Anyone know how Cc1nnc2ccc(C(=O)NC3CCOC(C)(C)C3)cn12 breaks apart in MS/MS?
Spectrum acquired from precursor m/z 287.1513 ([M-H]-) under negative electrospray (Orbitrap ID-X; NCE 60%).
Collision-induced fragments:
[50.0031,29]
[91.0296,83]
[103.0299,17]
[132.0562,100]
